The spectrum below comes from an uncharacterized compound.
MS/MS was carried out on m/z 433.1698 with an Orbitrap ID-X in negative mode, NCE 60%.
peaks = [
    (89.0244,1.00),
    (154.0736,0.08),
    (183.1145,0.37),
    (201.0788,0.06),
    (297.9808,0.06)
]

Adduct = [M+Cl]-
Formula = C23H27FN2O3
Smiles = CC(O)(CNC(=O)C1CCCN(C(=O)Cc2ccccc2)C1)c1ccc(F)cc1
